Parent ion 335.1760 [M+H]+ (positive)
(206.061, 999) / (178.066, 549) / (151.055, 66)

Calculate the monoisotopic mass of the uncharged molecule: 334.1681
Empirical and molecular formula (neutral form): C21H22N2O2
Looking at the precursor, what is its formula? C21H23N2O2+
Functional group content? amide, nitrile, benzene ring, piperidine
Connectivity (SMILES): CCOC1CCN(C(=O)c2ccccc2-c2ccccc2C#N)CC1
Name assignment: 2'-(4-ethoxypiperidine-1-carbonyl)-[1,1'-biphenyl]-2-carbonitrile
Instrument: Bruker timsTOF Pro 2
Energy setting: 40 eV
CCS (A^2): 176.6
